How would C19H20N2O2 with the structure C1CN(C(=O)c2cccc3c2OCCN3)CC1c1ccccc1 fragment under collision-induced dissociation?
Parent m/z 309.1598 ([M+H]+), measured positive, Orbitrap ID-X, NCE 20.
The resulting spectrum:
131.0856:54 "C10H11+"|162.0550:448 "C9H8NO2+"|174.0915:42 "C11H12NO+"|309.1600:1000 "C19H21N2O2+"
